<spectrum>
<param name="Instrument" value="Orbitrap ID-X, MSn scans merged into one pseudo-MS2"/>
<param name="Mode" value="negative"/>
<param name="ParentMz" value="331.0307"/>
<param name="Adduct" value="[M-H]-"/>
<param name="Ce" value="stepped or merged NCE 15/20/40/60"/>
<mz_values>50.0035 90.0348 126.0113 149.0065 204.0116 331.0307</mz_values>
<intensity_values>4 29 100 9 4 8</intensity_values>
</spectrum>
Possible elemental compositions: C16H13ClN2O2S (-2.0 ppm), C9H15ClF5O3P (+3.7 ppm), C12H14FN2O4PS (-4.9 ppm); 55 CHNOPSFCl formulas within 5 ppm. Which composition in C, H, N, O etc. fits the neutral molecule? C16H13ClN2O2S. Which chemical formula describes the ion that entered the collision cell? C16H12ClN2O2S-. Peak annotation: 149.0065 C8H5OS-, 126.0113 C6H5ClN-, 90.0348 C6H4N-. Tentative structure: O=C(NCc1cc(-c2ccco2)cs1)Nc1ccccc1Cl.
